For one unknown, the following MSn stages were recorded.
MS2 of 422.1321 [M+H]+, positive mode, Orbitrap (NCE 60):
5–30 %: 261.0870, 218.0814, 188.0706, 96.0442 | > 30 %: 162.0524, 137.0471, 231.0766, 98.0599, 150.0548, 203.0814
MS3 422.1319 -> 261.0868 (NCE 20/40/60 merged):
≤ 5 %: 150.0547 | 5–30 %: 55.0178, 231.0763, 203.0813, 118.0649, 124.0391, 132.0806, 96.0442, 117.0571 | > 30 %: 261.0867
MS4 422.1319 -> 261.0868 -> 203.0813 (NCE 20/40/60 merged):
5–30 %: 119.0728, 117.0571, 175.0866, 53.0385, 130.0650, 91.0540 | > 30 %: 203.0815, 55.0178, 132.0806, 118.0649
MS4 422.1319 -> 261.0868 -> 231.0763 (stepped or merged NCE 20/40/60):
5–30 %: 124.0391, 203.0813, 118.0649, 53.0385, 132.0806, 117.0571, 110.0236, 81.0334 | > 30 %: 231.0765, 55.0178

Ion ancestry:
C20H19F3N3O4+ -(C7H6F3N)-> C13H13N2O4+ -(C2H2O2)-> C11H11N2O2+
C20H19F3N3O4+ -(C7H6F3N)-> C13H13N2O4+ -(CH2O)-> C12H11N2O3+
What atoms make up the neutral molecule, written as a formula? C20H18F3N3O4. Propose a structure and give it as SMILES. O=C(NCC1CC(=O)N(c2ccc3c(c2)OCO3)C1)Nc1cccc(C(F)(F)F)c1.
